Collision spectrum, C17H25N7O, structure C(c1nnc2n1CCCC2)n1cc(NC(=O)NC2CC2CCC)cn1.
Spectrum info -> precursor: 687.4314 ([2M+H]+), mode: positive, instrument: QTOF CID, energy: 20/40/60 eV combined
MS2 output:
**Low abundance, 0-5%** 235.193
**Less abundant, 5-30%** 136.088, 245.116
**Abundant, 30-100%** 344.220
